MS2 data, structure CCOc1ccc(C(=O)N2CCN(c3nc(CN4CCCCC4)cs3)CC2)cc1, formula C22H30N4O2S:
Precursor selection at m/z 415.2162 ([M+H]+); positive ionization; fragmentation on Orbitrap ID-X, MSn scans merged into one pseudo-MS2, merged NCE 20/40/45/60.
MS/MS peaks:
+++ [>30%]:
65.0385, 208.0539, 147.0438, 121.0282, 415.2158, 91.0541, 330.1268, 149.0593
++ [5-30%]:
121.0395, 56.0494, 111.0440, 75.0229
